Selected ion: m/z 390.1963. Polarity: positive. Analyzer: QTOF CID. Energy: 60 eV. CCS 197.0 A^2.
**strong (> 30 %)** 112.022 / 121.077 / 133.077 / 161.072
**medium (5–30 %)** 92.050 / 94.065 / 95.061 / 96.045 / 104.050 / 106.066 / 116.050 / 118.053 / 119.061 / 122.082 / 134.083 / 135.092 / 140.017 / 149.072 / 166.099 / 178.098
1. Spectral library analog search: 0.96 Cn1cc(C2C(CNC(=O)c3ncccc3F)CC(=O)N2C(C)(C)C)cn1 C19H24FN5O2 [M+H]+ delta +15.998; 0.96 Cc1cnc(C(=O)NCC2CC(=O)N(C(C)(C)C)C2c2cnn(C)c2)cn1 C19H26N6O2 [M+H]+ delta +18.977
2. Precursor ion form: [M+H]+
3. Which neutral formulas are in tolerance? C19H27N5O2S (+1.2 ppm), C14H22F3N9O (-2.4 ppm), C13H29F2N5O4S (-4.6 ppm), C18H31NO6S (+4.7 ppm), C15H33ClFN3O3S (-6.4 ppm); 77 CHNOPSFCl formulas within 10 ppm
4. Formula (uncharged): C19H27N5O2S
5. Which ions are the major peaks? 178.098 C9H12N3O+, 161.072 C9H9N2O+, 149.072 C8H9N2O+, 133.077 C8H9N2+, 121.077 C7H9N2+, 119.061 C7H7N2+, 112.022 C5H6NS+, 106.066 C7H8N+
6. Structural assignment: CCc1ncc(C(=O)NCC2CC(=O)N(C(C)(C)C)C2c2cnn(C)c2)s1
